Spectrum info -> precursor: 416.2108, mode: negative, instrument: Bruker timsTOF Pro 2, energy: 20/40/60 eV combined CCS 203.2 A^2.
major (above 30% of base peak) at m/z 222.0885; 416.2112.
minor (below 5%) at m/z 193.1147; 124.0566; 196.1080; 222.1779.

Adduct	[M-H]-
Neutral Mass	417.2176
Formula	C21H28FN5O3
Fragments	222.0885 C10H12N3O3-, 193.1147 C11H14FN2-
Smiles	CC1CN(c2cccc(F)c2)CCN1C(=O)NCC1CCCC12NC(=O)N(C)C2=O
